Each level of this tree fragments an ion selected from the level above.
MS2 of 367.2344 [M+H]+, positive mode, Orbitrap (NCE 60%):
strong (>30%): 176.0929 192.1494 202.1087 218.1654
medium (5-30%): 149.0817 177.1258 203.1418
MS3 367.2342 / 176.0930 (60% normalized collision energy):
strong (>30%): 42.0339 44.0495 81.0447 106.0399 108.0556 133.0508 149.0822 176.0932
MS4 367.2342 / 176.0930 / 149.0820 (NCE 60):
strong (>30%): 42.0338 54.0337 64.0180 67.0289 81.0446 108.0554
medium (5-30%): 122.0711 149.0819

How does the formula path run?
C19H27N8+, minus C11H17N3 gives C8H10N5+, minus CHN gives C7H9N4+
FORMULA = C19H26N8
SMILES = Cc1nc(N2CCN(c3ncnc4ncn(C)c34)CC2)cc(C(C)(C)C)n1
NAME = 6-[4-(6-tert-butyl-2-methylpyrimidin-4-yl)piperazin-1-yl]-7-methyl-7H-purine
